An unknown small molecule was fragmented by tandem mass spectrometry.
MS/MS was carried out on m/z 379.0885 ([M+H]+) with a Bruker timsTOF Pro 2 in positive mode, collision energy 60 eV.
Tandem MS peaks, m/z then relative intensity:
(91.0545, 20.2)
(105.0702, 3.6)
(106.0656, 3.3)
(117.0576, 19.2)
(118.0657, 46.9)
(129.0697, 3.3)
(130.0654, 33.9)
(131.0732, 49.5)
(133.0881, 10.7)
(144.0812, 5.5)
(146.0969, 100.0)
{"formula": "C18H19ClN2O3S", "smiles": "CS(=O)(=O)c1ccc(Cl)c(NC(=O)CN2CCCc3ccccc32)c1"}
